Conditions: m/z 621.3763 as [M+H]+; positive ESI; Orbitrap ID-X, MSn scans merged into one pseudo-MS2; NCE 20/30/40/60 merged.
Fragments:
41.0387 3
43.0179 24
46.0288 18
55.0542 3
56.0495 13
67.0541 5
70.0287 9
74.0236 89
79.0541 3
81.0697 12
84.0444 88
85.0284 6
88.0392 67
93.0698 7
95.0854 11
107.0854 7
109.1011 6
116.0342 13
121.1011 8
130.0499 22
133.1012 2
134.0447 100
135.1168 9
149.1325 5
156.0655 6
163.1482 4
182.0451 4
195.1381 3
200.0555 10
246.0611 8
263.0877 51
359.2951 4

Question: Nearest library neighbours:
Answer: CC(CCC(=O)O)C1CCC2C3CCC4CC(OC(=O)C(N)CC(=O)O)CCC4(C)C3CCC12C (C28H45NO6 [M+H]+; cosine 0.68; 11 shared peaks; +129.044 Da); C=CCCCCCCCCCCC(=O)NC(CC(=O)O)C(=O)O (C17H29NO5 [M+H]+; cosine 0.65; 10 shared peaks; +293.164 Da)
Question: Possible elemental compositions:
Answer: C40H46F2N4 (0.0 ppm), C37H52F4OS (+2.5 ppm), C33H52N2O9 (+2.8 ppm), C30H53F5O7 (-3.4 ppm), C32H47F3N6O3 (+4.6 ppm); 168 CHNOPSFCl formulas within 5 ppm
Question: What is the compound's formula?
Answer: C33H52N2O9
Question: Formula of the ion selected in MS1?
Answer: C33H53N2O9+
Question: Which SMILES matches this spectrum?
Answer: O=C(O)CC(NC(=O)CCC(N)C(=O)O)C(=O)OC1CCC2(C)C(CCC3C2CCC2(C)C(C(C)CCC(=O)O)CCC32)C1
Question: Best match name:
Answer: GSTO-IN-2
